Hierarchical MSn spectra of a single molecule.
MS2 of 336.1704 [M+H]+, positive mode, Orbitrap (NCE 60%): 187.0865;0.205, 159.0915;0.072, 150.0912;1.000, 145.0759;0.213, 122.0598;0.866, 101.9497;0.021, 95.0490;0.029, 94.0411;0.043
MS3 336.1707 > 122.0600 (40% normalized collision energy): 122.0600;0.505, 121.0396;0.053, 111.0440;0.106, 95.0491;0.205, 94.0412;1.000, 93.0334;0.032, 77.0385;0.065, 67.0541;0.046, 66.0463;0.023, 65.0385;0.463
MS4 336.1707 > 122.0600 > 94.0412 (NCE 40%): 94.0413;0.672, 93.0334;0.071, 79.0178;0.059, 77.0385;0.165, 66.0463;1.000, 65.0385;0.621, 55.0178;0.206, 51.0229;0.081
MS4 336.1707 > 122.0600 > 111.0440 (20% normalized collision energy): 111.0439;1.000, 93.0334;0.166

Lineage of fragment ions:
C20H22N3O2+ -(C13H14N2O)-> C7H8NO+ -(CH2N)-> C6H6O+
Suggest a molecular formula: C20H21N3O2. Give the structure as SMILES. CCOc1ccc(N2CC(c3nc4ccc(C)cc4[nH]3)CC2=O)cc1.
